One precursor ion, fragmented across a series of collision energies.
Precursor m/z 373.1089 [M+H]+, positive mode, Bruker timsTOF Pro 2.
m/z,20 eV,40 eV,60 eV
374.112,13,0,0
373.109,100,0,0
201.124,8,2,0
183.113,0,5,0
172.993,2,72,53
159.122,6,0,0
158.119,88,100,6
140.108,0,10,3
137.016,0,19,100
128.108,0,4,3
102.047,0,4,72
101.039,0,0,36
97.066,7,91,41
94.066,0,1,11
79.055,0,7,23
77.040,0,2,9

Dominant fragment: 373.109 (C17H23Cl2N2O3+) at low energy, 137.016 (C8H6Cl+) at high energy.
What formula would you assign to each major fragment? 172.993 C8H7Cl2+, 158.119 C8H16NO2+, 140.108 C8H14NO+, 137.016 C8H6Cl+, 102.047 C8H6+, 101.039 C8H5+, 97.066 C6H9O+, 94.066 C6H8N+. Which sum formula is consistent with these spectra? C17H22Cl2N2O3. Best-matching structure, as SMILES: CC(NC(=O)N1CCOC2(CCOCC2)C1)c1cc(Cl)ccc1Cl.
